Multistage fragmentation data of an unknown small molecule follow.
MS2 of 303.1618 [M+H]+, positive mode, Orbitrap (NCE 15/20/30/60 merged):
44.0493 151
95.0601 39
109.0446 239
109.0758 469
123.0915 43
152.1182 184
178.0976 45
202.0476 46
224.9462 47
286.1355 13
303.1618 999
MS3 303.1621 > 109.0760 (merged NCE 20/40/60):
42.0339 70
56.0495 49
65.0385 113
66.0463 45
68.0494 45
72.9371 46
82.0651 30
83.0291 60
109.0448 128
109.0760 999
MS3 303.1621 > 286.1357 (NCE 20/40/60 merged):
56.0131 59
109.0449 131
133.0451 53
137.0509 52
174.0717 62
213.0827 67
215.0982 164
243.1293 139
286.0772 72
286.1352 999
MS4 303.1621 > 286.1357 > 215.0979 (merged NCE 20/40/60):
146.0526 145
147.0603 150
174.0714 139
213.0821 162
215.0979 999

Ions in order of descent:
C16H20FN4O+ -(C10H11FN2O)-> C6H9N2+
C16H20FN4O+ -(H3N)-> C16H17FN3O+
Neutral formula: C16H19FN4O
Putative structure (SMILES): Cn1ncc2c1CCCN(C(=O)NCc1ccc(F)cc1)C2
